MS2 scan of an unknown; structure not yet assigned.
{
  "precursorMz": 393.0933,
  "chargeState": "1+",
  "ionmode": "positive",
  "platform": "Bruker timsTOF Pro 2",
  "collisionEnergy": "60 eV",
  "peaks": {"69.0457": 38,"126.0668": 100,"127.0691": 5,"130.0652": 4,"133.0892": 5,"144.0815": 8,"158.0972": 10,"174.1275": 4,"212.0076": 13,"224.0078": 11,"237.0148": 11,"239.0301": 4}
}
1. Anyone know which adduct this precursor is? [M+H]+
2. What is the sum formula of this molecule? C17H21BrN4O2
3. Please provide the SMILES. CCc1cc(Br)cc2c1N(C(=O)Cn1nc(C)n(C)c1=O)CCC2
